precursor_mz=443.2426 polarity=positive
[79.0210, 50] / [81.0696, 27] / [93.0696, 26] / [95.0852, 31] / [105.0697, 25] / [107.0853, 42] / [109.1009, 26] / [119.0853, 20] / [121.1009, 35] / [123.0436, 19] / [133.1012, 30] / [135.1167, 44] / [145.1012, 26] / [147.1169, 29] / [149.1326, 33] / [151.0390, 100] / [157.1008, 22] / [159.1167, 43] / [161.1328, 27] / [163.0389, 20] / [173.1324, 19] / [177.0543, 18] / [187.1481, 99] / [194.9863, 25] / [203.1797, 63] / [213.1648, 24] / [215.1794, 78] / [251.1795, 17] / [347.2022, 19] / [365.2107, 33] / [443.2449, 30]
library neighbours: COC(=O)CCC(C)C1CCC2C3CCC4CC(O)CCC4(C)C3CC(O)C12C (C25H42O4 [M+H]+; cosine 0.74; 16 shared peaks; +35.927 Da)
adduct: [M+H]+
candidate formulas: C26H34O6 (-0.5 ppm), C22H38F4S2 (+0.5 ppm), C22H31ClN8 (-1.6 ppm), C20H35N4O5P (+1.8 ppm), C27H38OS2 (-2.5 ppm); 54 CHNOPSFCl formulas within 5 ppm
formula: C26H34O6
class: Steroid lactones
np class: Terpenoids / Steroids / Bufadienolides
name: Cinobufagin
smiles: CC(=O)OC1C(c2ccc(=O)oc2)C2(C)CCC3C(CCC4CC(O)CCC43C)C23OC13
instrument: Orbitrap ID-X
collision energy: NCE 30
